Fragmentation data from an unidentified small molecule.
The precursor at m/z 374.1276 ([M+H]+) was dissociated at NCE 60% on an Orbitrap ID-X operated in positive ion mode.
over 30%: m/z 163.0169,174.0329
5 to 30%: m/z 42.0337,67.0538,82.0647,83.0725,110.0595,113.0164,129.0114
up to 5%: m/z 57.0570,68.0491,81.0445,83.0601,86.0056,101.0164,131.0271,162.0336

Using [M+H]+, the arithmetic 374.1276 - 1.0073 gives 373.1203 Da for M.
Q: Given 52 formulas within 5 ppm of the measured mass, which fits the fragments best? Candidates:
C15H21FN3O5P +0.1 ppm, 97%
C11H20N9O2PS +1.3 ppm, 100%
C17H19N5O3S -1.4 ppm, 100%
C12H19F4N5O2S +2.0 ppm, 99%
Rather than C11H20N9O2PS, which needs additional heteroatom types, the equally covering C17H19N5O3S is selected (-1.4 ppm, RDBE 11).
Consistent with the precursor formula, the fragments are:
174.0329 C5H8N3O2S+, loss of C12H12N2O
83.0725 C5H9N+, loss of C12H11N4O3S
82.0647 C5H8N+, loss of C12H12N4O3S
67.0538 C5H7+, loss of C12H13N5O3S
42.0337 C2H4N+, loss of C15H16N4O3S
Substructures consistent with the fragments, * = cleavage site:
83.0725 *C1CCN(*)CC1
82.0647 *C1CCN(*)CC1
Answer: C17H19N5O3S, C1CC(C(=O)Nc2cccc(C#N)c2)CCN1S(=O)(=O)c1cn(C)cn1
